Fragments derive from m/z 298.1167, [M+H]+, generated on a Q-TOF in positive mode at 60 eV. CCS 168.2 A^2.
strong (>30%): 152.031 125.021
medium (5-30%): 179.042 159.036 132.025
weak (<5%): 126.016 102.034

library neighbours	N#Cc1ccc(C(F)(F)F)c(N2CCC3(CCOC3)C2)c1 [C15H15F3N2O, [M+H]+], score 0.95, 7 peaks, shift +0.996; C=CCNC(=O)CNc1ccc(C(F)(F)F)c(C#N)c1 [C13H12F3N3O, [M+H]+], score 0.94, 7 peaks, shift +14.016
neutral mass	297.1089
candidate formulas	C14H14F3N3O (+1.8 ppm), C10H16N7O2P (-3.0 ppm), C14H17F2N3S (-5.7 ppm); 33 CHNOPSFCl formulas within 10 ppm
formula	C14H14F3N3O
groups	amide, aniline nitrogen, nitrile, benzene ring, trifluoromethyl
smiles	N#Cc1cc(NCC(=O)NCC2CC2)ccc1C(F)(F)F
